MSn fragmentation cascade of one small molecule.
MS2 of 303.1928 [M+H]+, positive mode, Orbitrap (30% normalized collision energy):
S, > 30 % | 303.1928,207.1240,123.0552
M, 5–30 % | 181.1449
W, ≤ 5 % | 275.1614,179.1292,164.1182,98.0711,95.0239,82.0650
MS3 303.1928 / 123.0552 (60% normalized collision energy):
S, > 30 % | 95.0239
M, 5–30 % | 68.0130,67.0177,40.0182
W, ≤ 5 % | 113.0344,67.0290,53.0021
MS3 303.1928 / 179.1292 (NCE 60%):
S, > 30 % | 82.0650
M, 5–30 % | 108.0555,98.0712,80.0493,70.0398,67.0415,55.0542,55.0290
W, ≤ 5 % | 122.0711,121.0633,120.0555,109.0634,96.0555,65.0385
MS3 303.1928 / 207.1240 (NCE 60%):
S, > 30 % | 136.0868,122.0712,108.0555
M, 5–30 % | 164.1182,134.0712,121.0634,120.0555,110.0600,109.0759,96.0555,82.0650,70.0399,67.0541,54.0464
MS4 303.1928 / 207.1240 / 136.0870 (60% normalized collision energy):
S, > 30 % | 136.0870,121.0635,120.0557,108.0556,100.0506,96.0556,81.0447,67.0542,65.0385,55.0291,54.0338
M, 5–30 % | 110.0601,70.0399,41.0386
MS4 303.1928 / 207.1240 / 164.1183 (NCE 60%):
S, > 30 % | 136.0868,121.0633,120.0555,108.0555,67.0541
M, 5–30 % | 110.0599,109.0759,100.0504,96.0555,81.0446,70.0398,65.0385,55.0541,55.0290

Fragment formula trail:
C15H23N6O+, minus C9H16N4 gives C6H7N2O+
C15H23N6O+, minus C6H8N2O gives C9H15N4+
C15H23N6O+, minus C5H8N2 gives C10H15N4O+, minus C3H5NO gives C7H10N3+
C15H23N6O+, minus C5H8N2 gives C10H15N4O+, minus CHNO gives C9H14N3+
Formula: C15H22N6O
Smiles: CCn1cnnc1C1CCN(C(=O)c2ccnn2CC)CC1
Name: 1-(1-ETHYL-1H-PYRAZOLE-5-CARBONYL)-4-(4-ETHYL-4H-1,2,4-TRIAZOL-3-YL)PIPERIDINE
